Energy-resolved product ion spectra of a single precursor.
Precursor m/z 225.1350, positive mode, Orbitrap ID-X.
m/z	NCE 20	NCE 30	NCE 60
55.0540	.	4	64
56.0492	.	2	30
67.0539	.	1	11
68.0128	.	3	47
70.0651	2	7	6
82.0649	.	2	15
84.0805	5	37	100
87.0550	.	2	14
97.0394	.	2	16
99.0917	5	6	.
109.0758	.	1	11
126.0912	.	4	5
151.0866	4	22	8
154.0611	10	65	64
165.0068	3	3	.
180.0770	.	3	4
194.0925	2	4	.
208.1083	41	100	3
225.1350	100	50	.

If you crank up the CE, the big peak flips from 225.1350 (C10H17N4O2+) to 84.0805 (C5H10N+).
{"adduct": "[M+H]+", "fragments": "208.1083 C10H14N3O2+; 154.0611 C6H8N3O2+; 97.0394 C4H5N2O+; 84.0805 C5H10N+; 82.0649 C5H8N+; 67.0539 C5H7+; 56.0492 C3H6N+; 55.0540 C4H7+", "formula": "C10H16N4O2", "smiles": "NC1CCN(c2cc(=O)n(C)c(=O)[nH]2)CC1"}
